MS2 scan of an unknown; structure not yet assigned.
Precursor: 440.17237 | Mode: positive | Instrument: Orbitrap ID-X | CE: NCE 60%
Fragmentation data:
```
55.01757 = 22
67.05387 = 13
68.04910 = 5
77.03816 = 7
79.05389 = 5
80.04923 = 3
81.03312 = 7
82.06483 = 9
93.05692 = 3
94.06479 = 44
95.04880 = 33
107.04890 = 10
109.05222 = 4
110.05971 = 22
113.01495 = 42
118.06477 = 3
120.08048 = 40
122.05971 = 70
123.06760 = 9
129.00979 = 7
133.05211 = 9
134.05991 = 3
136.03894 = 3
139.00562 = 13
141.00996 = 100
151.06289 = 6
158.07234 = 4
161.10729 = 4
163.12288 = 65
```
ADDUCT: [M+H]+
NEUTRAL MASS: 439.1663
FRAGMENTS: 163.12288 C10H15N2+, 141.00996 C7H6ClO+, 122.05971 C7H8NO+, 113.01495 C6H6Cl+, 94.06479 C6H8N+
FORMULA: C24H26ClN3O3
GROUPS: amide; tertiary amine; aniline nitrogen; benzene ring; piperazine; furan; aryl chloride
SMILES: O=C(COc1ccc(Cl)cc1)NCC(c1ccco1)N1CCN(c2ccccc2)CC1
